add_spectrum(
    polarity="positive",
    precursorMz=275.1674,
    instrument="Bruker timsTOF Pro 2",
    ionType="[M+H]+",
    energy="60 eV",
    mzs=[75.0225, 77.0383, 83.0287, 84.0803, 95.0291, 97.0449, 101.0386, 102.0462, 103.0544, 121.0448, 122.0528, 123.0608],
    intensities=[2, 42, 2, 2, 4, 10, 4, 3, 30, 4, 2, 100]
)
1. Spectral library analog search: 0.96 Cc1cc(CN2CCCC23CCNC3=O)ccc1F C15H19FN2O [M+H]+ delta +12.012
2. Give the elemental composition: C15H19FN4
3. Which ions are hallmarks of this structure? 77.0383 = phenyl
4. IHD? 8
5. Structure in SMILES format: Cc1cc(CN2CCCCC2c2nnc[nH]2)ccc1F
6. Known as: 1-[(4-fluoro-3-methylphenyl)methyl]-2-(4H-1,2,4-triazol-3-yl)piperidine
